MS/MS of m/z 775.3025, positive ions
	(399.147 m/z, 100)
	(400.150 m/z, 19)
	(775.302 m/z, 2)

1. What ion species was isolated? [2M+Na]+
2. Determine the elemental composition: C18H24N4O3S
3. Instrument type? Bruker timsTOF Pro 2
4. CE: stepped 20/40/60 eV
5. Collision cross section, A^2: 256.4
